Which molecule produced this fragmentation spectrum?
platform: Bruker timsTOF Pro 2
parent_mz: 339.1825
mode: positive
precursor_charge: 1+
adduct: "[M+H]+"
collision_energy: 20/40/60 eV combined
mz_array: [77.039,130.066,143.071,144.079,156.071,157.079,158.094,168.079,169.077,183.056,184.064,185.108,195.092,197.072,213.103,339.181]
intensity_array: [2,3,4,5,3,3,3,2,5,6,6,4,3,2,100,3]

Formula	C19H22N4O2
Name	N-[(4,5-dimethyl-1,3-oxazol-2-yl)methyl]-1-phenyl-5-propyl-1H-pyrazole-4-carboxamide
Smiles	CCCc1c(C(=O)NCc2nc(C)c(C)o2)cnn1-c1ccccc1
